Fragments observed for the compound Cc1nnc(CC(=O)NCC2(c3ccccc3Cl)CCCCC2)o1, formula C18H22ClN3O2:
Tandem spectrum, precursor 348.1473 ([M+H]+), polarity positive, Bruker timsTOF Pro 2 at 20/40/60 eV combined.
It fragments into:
+++ > 30 %: 125.0157 / 142.0617 / 348.1480
++ 5–30 %: 89.0391 / 99.0557 / 139.0314
+ ≤ 5 %: 81.0706 / 95.0860 / 97.0401 / 98.9999 / 103.0545 / 115.0547 / 116.0620 / 124.0511 / 151.0313 / 165.0470
